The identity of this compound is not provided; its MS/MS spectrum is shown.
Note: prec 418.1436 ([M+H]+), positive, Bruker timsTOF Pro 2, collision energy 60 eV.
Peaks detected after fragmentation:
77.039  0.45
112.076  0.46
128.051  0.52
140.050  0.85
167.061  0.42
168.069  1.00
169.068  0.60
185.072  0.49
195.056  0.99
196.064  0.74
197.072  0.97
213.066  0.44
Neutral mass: 417.1358
Precursor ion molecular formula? C20H24N3O5S+
Formula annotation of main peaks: 197.072 C12H9N2O+; 196.064 C6H14NO4S+; 195.056 C12H7N2O+; 168.069 C5H14NO3S+; 112.076 C6H10NO+
Which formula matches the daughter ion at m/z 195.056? C12H7N2O+
The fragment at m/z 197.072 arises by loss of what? C8H15NO4S
Any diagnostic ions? 77.039 = phenyl
Neutral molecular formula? C20H23N3O5S
RDB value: 11
Identify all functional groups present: methoxy; sulfonamide; benzene ring; pyridine
Compound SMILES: COCCN(C1CCOC1C)S(=O)(=O)c1cnc2onc(-c3ccccc3)c2c1
